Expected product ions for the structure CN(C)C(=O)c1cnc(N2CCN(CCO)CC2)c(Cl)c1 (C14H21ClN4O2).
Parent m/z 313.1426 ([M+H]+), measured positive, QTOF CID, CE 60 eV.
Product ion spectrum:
183.033:100 156.022:14 155.038:44 154.029:32 153.022:88 128.027:26 119.061:20 118.055:14 114.011:14 111.995:56 92.050:12 72.045:14
